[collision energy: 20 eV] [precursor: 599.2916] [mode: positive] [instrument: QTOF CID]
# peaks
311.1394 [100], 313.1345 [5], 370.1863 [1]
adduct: [2M+Na]+
formula: C13H24N2O3S
